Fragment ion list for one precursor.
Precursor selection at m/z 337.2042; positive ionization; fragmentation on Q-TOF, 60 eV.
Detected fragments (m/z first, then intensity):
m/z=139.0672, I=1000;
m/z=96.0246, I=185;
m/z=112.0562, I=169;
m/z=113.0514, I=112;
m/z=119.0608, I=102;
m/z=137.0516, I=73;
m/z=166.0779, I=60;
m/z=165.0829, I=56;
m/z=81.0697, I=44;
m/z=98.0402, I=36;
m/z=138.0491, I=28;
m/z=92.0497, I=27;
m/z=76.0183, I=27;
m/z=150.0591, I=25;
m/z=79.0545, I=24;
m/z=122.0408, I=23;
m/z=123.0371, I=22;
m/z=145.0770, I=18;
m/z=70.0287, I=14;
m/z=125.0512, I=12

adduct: [M+H]+
formula: C17H25FN4O2
rdbe: 7
groups: methoxy; aniline nitrogen; urea; pyridine; piperazine; aryl fluoride
smiles: COC1CCCCC1NC(=O)N1CCN(c2ncccc2F)CC1
